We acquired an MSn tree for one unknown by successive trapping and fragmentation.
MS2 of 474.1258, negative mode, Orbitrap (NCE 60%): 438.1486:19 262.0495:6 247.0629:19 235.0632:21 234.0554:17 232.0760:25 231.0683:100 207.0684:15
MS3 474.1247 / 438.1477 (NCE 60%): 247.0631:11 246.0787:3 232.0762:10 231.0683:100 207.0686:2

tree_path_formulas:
C23H25ClN3O4S-, minus ClH gives C23H24N3O4S-
- Which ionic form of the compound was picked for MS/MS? [M+Cl]-
- Deduce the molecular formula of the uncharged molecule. C23H25N3O4S
- Inferred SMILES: C1c2cc(S(=O)(=O)NCCCN3CCOCC3)ccc2-c2[nH]c(=O)c3ccccc3c21
